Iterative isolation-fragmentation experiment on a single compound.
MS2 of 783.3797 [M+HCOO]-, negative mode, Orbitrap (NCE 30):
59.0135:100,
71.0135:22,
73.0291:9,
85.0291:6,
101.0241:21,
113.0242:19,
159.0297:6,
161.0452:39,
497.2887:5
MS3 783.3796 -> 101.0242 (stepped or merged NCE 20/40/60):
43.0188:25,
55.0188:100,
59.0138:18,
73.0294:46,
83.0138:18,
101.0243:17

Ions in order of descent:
C39H59O16- -(C35H54O13)-> C4H5O3-
Q: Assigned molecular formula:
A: C38H58O14
Q: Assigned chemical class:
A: Lipids and lipid-like molecules > Steroids and steroid derivatives > Steroid lactones
Q: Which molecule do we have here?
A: Urechitoxin
Q: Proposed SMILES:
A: COC1CC(OC2CCC3(C)C(CCC4C3CCC3(C)C(C5=CC(=O)OC5)C(OC(C)=O)CC43O)C2)OC(C)C1OC1OC(CO)C(O)C(O)C1O
